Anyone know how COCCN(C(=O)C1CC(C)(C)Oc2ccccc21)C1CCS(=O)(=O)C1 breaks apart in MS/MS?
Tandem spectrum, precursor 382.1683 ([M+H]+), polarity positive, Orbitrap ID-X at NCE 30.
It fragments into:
119.049:3 161.096:100 162.058:12 194.085:26 350.142:3
